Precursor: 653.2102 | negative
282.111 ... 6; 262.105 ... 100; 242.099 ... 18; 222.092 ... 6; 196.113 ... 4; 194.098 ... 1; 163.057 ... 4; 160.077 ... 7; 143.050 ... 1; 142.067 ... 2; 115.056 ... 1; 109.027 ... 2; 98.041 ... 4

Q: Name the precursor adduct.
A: [2M-H]-
Q: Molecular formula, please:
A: C16H16F3NO3
Q: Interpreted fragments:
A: 282.111 C15H15F3NO-; 262.105 C15H14F2NO-; 242.099 C15H13FNO-; 196.113 C14H14N-; 160.077 C10H10NO-
Q: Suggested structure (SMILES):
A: c1c(C(=O)N2CCC(C(=O)O)(C(F)(F)F)C2)ccc2c1CCC2
Q: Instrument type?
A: Bruker timsTOF Pro 2
Q: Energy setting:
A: 60 eV
Q: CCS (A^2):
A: 236.6
